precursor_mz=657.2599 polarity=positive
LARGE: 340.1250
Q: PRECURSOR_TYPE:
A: [2M+Na]+
Q: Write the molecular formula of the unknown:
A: C14H18F3N3O2
Q: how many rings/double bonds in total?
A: 6
Q: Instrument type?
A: Bruker timsTOF Pro 2
Q: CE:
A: stepped 20/40/60 eV
Q: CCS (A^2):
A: 242.1
